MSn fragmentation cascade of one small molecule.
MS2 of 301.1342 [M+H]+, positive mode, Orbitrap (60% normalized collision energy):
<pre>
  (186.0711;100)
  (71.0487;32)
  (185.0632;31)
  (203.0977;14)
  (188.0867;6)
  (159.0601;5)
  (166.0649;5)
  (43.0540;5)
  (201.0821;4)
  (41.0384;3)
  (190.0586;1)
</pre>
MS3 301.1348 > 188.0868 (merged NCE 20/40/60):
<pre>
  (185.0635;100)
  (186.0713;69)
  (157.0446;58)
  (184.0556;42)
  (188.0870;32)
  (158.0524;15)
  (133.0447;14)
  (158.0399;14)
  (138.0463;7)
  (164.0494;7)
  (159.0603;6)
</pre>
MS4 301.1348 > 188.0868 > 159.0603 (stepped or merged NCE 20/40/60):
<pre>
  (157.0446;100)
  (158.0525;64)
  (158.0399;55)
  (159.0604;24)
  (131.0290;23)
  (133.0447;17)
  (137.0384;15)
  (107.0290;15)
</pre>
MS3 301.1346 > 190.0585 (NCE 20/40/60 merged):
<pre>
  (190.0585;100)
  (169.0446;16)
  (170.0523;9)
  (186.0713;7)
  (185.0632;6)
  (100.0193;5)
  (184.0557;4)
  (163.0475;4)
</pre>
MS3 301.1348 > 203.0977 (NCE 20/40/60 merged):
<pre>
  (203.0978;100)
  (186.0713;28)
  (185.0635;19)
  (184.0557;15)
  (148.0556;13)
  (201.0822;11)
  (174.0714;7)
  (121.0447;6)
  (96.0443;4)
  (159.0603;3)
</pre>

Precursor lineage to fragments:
C17H18FN2O2+ -(C5H7NO2)-> C12H11FN+ -(CH3N)-> C11H8F+
C17H18FN2O2+ -(C5H6O2)-> C12H12FN2+
FORMULA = C17H17FN2O2
SMILES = C(=O)(NCc1cccnc1-c1ccc(F)cc1)C1CCCO1
NAME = N-{[2-(4-FLUOROPHENYL)PYRIDIN-3-YL]METHYL}OXOLANE-2-CARBOXAMIDE
